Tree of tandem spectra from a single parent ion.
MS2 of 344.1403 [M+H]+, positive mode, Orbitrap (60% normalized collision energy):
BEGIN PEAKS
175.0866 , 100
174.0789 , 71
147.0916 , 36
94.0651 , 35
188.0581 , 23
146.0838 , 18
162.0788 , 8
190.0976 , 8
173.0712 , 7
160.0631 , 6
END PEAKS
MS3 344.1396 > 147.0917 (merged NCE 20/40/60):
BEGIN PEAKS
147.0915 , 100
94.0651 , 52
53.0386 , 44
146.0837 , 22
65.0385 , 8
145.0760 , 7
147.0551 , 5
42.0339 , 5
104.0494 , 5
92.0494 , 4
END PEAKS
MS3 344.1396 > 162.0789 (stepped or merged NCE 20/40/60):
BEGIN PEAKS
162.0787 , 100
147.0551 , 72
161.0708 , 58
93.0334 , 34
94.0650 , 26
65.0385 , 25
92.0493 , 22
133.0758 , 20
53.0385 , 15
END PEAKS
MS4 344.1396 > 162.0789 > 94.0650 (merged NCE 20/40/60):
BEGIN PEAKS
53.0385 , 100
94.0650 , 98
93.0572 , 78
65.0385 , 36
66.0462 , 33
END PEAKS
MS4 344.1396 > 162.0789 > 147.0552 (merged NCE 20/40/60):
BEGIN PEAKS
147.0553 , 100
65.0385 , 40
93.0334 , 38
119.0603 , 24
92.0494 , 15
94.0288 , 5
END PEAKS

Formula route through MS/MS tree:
C18H19FN3O3+ -(C9H8FNO3)-> C9H11N2+
C18H19FN3O3+ -(C9H9FNO2)-> C9H10N2O+ -(C3H2NO)-> C6H8N+
C18H19FN3O3+ -(C9H9FNO2)-> C9H10N2O+ -(CH3)-> C8H7N2O+
Give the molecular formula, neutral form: C18H18FN3O3. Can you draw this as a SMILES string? n1c(-c2ccco2)cn(C)c1CCNC(=O)COc1ccc(F)cc1.
